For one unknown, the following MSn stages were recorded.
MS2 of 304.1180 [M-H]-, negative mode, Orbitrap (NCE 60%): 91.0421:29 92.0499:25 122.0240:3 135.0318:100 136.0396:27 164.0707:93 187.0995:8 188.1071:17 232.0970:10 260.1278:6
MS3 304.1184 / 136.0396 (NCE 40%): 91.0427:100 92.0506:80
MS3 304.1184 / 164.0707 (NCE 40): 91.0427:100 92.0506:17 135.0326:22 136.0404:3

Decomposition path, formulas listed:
C16H18NO5-, minus C9H12O3 gives C7H6NO2-
C16H18NO5-, minus C7H8O3 gives C9H10NO2-
formula	C16H19NO5
smiles	CCOC(=O)c1ccc(NC(=O)C2CCC(C(=O)O)C2)cc1
